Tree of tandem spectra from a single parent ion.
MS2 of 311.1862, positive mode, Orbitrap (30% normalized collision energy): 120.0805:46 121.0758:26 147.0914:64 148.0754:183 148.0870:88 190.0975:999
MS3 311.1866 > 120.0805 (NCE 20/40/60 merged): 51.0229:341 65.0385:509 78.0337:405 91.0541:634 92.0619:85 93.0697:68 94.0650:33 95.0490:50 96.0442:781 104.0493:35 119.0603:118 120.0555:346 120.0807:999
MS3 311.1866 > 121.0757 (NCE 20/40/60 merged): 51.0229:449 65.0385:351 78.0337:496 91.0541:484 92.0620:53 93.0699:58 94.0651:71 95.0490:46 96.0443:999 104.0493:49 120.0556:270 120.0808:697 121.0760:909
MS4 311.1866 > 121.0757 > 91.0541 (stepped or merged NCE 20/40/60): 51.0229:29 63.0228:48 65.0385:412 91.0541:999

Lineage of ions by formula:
C18H23N4O+ -(C10H13N3O)-> C8H10N+
C18H23N4O+ -(C11H14N2O)-> C7H9N2+ -(H2N2)-> C7H7+
ADDUCT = [M+H]+
FORMULA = C18H22N4O
SMILES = Cc1ccc(N(C)C(=O)N2CCN(c3ccccn3)CC2)cc1
